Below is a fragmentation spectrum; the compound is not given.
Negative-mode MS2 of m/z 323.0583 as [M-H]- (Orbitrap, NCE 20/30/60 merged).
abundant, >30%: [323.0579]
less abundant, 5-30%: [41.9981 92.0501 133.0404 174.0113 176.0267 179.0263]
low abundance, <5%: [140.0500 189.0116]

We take [M-H]-, so the intact neutral weighs 323.0583 + 1.0073 = 324.0656 Da.
Of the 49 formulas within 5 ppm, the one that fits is C18H13ClN2O2 (-3.0 ppm, RDBE 13).
Working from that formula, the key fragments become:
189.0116 C11H6ClO-, loss of C7H6N2O
176.0267 C10H7ClN-, loss of C8H5NO2
174.0113 C10H5ClN-, loss of C8H7NO2
140.0500 C10H6N-, loss of C8H6ClNO2
133.0404 C7H5N2O-, loss of C11H7ClO
92.0501 C6H6N-, loss of C12H6ClNO2
41.9981 CNO-, loss of C17H12ClNO; cyanate
Compound: CPYPP. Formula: C18H13ClN2O2. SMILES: O=C1NN(c2ccccc2)C(=O)C1=CC=Cc1ccccc1Cl.
